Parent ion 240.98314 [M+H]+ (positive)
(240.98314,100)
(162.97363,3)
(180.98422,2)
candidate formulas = C9H5ClN2O2S (-0.7 ppm), C6H8O6S2 (-1.5 ppm), C4H8ClF2O5P (-3.0 ppm), C5H3F3N4S2 (+3.1 ppm); 12 CHNOPSFCl formulas within 5 ppm
formula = C9H5ClN2O2S
smiles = O=C(O)c1csc(-c2ncccc2Cl)n1
name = 2-(3-chloropyridin-2-yl)-1,3-thiazole-4-carboxylic acid
instrument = Orbitrap ID-X
collision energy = NCE 20%
